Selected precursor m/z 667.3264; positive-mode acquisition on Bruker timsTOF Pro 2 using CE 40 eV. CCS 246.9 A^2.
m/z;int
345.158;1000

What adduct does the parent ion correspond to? [2M+Na]+. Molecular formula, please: C20H22N2O2. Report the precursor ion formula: C40H44N4NaO4+. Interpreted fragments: 345.158 C20H22N2NaO2+.
